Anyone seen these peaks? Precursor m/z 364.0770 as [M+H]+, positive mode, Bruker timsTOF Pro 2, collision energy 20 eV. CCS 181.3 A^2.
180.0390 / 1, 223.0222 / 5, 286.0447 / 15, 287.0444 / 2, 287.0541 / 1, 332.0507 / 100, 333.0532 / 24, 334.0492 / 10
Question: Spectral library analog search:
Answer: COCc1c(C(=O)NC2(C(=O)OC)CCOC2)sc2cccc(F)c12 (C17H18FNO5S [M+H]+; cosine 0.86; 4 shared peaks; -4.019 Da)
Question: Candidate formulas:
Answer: C10H18N7O2PS2 (-1.0 ppm), C16H14FN3O4S (+2.3 ppm), C14H18ClNO8 (-6.5 ppm), C10H16ClF6NO4 (+6.9 ppm), C13H16ClF2N5OS (-9.6 ppm); 124 CHNOPSFCl formulas within 10 ppm
Question: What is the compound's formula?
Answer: C16H14FN3O4S
Question: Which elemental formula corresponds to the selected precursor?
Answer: C16H15FN3O4S+
Question: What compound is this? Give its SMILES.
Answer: c1cc(F)c2c(COC)c(C(=O)Nc3ccn(CC(=O)O)n3)sc2c1
